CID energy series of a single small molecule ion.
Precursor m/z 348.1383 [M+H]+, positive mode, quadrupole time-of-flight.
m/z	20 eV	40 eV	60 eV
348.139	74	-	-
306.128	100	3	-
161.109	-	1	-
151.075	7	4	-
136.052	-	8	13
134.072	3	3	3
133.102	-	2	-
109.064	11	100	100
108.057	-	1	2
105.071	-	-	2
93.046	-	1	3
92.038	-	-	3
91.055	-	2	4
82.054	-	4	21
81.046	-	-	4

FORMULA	C17H21N3O3S
SMILES	CC(=O)Nc1ncccc1NS(=O)(=O)c1ccc(CC(C)C)cc1
NAME	N-{3-[4-(2-methylpropyl)benzenesulfonamido]pyridin-2-yl}acetamide
